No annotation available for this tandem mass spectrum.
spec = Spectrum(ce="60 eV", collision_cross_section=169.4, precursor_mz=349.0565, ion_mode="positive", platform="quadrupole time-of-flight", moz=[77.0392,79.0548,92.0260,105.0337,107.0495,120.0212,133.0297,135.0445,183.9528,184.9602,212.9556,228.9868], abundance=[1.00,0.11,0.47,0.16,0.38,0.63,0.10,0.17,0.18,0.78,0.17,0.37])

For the [M+H]+ case the neutral comes to 349.0565 - 1.0073 = 348.0492 Da.
Elemental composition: C13H18BrFN2O3, +2.1 ppm, RDBE 5.
So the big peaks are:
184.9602 C7H6BrO+, loss of C6H13FN2O2
135.0445 C8H7O2+, loss of C5H12BrFN2O
107.0495 C7H7O+, loss of C6H12BrFN2O2; hydroxybenzyl
105.0337 C7H5O+, loss of C6H14BrFN2O2
Cleaved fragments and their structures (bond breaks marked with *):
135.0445 *c1cc(*)c(OC)c(OC)c1
Identification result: 1-[(3-bromo-4,5-dimethoxyphenyl)methyl]-3-(3-fluoropropyl)urea (C13H18BrFN2O3) with SMILES COc1cc(CNC(=O)NCCCF)cc(Br)c1OC.
